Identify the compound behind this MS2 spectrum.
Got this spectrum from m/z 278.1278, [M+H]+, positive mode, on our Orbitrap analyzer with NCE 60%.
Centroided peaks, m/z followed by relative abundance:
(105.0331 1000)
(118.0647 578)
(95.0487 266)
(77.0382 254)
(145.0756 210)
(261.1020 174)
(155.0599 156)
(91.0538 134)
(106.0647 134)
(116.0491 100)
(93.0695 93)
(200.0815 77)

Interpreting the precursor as [M+H]+ gives M = 278.1278 - 1.0073, i.e. 277.1205 Da.
Candidates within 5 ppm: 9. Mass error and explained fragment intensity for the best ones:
C10H12FN9 +2.0 ppm, 52%
C7H13F2N9O -2.1 ppm, 100%
C17H15N3O -3.6 ppm, 100%
Rather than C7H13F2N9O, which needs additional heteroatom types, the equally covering C17H15N3O is selected (-3.6 ppm, RDBE 12).
The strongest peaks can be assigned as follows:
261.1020 C17H13N2O+, loss of ammonia (H3N)
200.0815 C11H10N3O+, loss of benzene (C6H6)
155.0599 C10H7N2+, loss of C7H9NO
145.0756 C9H9N2+, loss of C8H7NO
105.0331 C7H5O+, loss of C10H11N3; benzoyl
93.0695 C7H9+, loss of C10H7N3O
91.0538 C7H7+, loss of C10H9N3O
77.0382 C6H5+, loss of C11H11N3O; phenyl
Explained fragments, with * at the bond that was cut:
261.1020 *c1ncn(-c2ccc(C)cc2)c1C(=O)c1ccccc1
200.0815 *C(=O)c1c(N)ncn1-c1ccc(C)cc1
155.0599 *c1ncn(-c2ccc(C)cc2)c1*
105.0331 *C(=O)c1ccccc1
The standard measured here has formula C17H15N3O and structure Cc1ccc(-n2cnc(N)c2C(=O)c2ccccc2)cc1.
